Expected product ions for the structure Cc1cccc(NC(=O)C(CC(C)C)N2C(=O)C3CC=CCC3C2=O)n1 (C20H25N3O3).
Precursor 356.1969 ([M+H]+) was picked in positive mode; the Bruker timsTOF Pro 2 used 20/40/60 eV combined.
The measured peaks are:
m/e = 356.1975,152.0713,220.1339,81.0699,79.0542,109.0763,164.0712,178.0868,338.1859,77.0387,98.0239,69.0700,92.0499,310.1913,106.0655,107.0495
relative abundance = 1.00,0.95,0.50,0.46,0.23,0.12,0.12,0.08,0.06,0.05,0.03,0.03,0.03,0.03,0.03,0.02
Collision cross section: 188.0
